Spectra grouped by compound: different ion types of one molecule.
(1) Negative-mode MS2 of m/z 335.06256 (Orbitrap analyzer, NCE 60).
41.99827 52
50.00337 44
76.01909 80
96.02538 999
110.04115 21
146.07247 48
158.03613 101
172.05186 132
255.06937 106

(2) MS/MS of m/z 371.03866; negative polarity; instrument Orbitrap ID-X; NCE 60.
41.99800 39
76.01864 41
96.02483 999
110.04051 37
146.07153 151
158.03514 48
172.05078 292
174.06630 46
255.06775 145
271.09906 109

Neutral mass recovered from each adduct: 336.0698 from 335.06256 as [M-H]-; 336.0693 from 371.03866 as [M+Cl]-.
Question: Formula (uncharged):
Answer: C14H13FN4O3S
Question: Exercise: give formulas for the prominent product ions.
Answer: from the [M+Cl]- precursor, 271.09906 C14H12FN4O-; 255.06775 C13H8FN4O-; 96.02483 C5H3FN-; 76.01864 C5H2N-; 41.99800 CNO-
Question: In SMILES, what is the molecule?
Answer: CN1c2ccc(NC(=O)c3cncc(F)c3)cc2N(C)S1(=O)=O
